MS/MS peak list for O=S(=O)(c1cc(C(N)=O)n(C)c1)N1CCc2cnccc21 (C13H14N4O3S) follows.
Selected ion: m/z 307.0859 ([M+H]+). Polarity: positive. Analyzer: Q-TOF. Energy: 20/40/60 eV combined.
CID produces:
[92.050 5 "C6H6N+" | 93.058 36 "C6H7N+" | 119.061 60 "C7H7N2+" | 139.051 8 | 187.018 3 "C6H7N2O3S+" | 290.060 2 "C13H12N3O3S+" | 307.087 100 "C13H15N4O3S+"]
CCS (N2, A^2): 172.3
